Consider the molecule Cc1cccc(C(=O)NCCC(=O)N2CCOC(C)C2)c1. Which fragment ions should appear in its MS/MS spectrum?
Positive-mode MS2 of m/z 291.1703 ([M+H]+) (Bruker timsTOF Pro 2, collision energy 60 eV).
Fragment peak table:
<peaks>
119.0497;33% [C8H7O+]
102.0919;2% [C5H12NO+]
91.0548;100% [C7H7+]
65.0391;5% [C5H5+]
</peaks>
Collision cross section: 174.1
